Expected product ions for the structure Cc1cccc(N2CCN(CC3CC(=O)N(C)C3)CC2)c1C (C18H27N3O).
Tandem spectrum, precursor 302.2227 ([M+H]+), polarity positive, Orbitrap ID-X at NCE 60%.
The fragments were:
112.076	1.00 C6H10NO+
148.112	0.77 C10H14N+
133.088	0.62 C9H11N+
188.131	0.35 C12H16N2+
70.065	0.21 C4H8N+
58.065	0.21 C3H8N+
44.049	0.18 C2H6N+
55.054	0.11 C4H7+
155.118	0.11 C8H15N2O+
160.112	0.10 C11H14N+
132.081	0.09 C9H10N+
124.076	0.09 C7H10NO+
146.096	0.08 C10H12N+
84.081	0.08 C5H10N+
72.081	0.07 C4H10N+
